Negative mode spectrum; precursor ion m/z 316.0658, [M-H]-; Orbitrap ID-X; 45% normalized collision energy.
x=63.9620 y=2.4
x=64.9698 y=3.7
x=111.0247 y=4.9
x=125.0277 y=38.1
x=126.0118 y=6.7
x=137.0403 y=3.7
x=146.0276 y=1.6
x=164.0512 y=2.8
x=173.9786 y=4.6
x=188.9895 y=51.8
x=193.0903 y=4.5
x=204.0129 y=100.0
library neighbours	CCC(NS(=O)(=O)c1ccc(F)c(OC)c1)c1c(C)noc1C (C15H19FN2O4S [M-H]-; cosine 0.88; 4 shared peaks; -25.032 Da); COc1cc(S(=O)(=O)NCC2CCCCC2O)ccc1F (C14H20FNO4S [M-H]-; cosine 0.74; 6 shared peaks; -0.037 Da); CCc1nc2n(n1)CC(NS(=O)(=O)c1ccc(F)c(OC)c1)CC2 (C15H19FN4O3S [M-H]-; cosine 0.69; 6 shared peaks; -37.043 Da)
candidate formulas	C11H18F3NO2S2 (-0.1 ppm), C15H13FN3O2P (+0.4 ppm), C13H16FNO5S (-0.8 ppm), C9H12F5N5S (-0.9 ppm), C10H14F3NO7 (+2.6 ppm); 25 CHNOPSFCl formulas within 5 ppm
formula	C13H16FNO5S
rdbe	6
smiles	COc1ccc(S(=O)(=O)NC2CCC(C(=O)O)C2)cc1F
name	rac-(1R,3S)-3-(3-fluoro-4-methoxybenzenesulfonamido)cyclopentane-1-carboxylic acid
